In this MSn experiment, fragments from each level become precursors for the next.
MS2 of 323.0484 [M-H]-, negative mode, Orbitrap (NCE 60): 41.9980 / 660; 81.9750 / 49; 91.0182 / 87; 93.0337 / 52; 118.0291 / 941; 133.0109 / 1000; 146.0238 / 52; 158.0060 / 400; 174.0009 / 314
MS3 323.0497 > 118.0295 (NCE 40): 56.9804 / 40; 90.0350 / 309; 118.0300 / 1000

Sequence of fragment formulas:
C17H11N2O3S- -(C10H7NO2S)-> C7H4NO-
FORMULA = C17H12N2O3S
SMILES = O=C(NN=Cc1ccc2c(c1)OCO2)c1csc2ccccc12
NAME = N'-(1,3-benzodioxol-5-ylmethylene)-1-benzothiophene-3-carbohydrazide
